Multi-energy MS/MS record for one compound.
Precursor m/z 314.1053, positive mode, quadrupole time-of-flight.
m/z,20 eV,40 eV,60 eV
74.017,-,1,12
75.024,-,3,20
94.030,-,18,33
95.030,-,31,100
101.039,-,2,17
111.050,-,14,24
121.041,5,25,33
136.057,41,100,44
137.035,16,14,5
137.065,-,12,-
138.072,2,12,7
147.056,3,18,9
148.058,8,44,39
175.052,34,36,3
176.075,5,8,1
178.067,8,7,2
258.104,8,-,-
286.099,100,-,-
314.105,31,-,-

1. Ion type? [M+H]+
2. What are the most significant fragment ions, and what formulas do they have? 137.035 C6H5N2O2+, 95.030 C6H4F+
3. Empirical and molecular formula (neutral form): C15H12FN5O2
4. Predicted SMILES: Cc1c(C(=O)Nc2ncccc2O)nnn1-c1ccc(F)cc1
